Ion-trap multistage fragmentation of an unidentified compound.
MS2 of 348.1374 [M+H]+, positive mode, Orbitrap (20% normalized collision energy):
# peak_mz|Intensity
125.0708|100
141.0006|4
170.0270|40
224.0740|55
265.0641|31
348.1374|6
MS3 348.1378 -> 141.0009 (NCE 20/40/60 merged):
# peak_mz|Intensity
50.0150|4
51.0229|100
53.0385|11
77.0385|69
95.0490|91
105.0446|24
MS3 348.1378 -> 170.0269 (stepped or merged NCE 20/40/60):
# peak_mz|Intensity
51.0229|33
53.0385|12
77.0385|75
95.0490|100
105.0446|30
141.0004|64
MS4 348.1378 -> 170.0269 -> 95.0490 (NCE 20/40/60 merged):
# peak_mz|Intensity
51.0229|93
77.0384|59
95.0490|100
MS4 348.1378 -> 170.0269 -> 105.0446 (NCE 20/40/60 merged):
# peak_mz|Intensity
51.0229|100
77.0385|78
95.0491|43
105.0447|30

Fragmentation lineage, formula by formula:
C17H22N3O3S+ -(C11H17N3O)-> C6H5O2S+
C17H22N3O3S+ -(C10H14N2O)-> C7H8NO2S+
{"formula": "C17H21N3O3S", "smiles": "Cc1cc(OC2CCN(S(=O)(=O)c3ccccc3)CC2)nc(C)n1"}
